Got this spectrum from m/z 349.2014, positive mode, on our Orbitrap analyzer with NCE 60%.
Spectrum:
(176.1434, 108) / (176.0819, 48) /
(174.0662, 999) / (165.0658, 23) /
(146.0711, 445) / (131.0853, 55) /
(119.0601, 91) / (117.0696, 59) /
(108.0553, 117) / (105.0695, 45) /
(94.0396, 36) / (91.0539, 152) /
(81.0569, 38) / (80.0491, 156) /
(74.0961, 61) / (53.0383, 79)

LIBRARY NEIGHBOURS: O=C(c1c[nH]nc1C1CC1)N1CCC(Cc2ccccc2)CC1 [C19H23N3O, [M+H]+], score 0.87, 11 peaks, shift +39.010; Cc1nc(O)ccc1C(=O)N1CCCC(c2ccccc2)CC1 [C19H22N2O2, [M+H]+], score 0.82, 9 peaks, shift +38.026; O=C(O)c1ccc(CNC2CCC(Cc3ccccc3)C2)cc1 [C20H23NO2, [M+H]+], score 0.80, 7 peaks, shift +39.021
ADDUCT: [M+H]+
CANDIDATE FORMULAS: C13H25F5N4O (-2.1 ppm), C21H24N4O (-2.5 ppm), C13H26ClFN8 (-3.4 ppm); 16 CHNOPSFCl formulas within 5 ppm
FORMULA: C21H24N4O
FRAGMENTS: 174.0662 C9H8N3O+, 146.0711 C8H8N3+, 80.0491 C5H6N+
RDBE: 12
SMILES: Cc1nc2ccnn2c(C)c1C(=O)N1CCCC(c2ccccc2)CC1
